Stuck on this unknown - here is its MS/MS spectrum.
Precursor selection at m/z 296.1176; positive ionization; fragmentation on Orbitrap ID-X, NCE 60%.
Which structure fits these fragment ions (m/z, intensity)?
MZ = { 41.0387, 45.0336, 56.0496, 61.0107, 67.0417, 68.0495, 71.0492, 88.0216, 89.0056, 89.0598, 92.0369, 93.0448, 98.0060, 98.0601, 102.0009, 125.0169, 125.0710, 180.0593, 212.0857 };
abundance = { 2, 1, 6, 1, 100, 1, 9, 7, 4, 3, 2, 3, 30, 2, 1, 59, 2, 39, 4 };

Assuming [M+H]+, what neutral mass results? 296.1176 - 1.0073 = 295.1103 Da.
My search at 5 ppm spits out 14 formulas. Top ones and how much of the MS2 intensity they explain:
C12H17N5O2S +0.1 ppm, 100%
C11H19ClFN3O3 +1.4 ppm, 82%
C10H19FN3O4P +2.0 ppm, 84%
C7H18ClN9S +3.0 ppm, 78%
C9H18FN5O3S -3.8 ppm, 86%
C12H17N5O2S is favoured by the fragmentation data (+0.1 ppm; RDBE 7).
Reading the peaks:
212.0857 C9H14N3OS+, loss of C3H4N2O
180.0593 C8H10N3S+, loss of C4H8N2O2
125.0169 C5H5N2S+, loss of C7H13N3O2
98.0060 C4H4NS+, loss of C8H14N4O2
71.0492 C4H7O+, loss of C8H11N5OS
67.0417 C4H5N+, loss of C8H13N4O2S
56.0496 C3H6N+, loss of C9H12N4O2S
Fragment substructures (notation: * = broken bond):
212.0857 *C1CC(OC)CN1c1nc(CC)ns1
180.0593 *C1CC(*)N(c2nc(CC)ns2)C1
71.0492 *CC(C*)OC
Annotated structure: 2-[(2R,4S)-1-(3-ethyl-1,2,4-thiadiazol-5-yl)-4-methoxypyrrolidin-2-yl]-5-methyl-1,3,4-oxadiazole (C12H17N5O2S), CCc1nsc(N2CC(OC)CC2c2nnc(C)o2)n1
